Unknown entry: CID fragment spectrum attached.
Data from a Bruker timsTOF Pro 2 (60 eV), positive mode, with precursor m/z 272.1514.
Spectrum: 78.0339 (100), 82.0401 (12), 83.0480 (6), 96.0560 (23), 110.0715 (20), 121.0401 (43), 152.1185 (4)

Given [M+H]+, one obtains M = 272.1514 - 1.0073 = 271.1441 Da.
14 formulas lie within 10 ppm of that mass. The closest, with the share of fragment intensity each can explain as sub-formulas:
C11H18FN5O2 -1.2 ppm, 100%
C14H17N5O +3.0 ppm, 100%
C12H22N3O2P -3.1 ppm, 100%
C11H21N5OS -9.4 ppm, 100%
Equal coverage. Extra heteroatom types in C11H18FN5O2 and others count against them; C14H17N5O stands (+3.0 ppm, RDBE 9).
Fragment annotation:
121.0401 C6H5N2O+, loss of C8H13N3
110.0715 C5H8N3+, loss of C9H10N2O
96.0560 C4H6N3+, loss of C10H12N2O
82.0401 C3H4N3+, loss of C11H14N2O
78.0339 C5H4N+, loss of C9H14N4O
The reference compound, CC1(C)CCc2nnc(C(=O)Nc3ccccn3)n2C1, has the formula C14H17N5O.
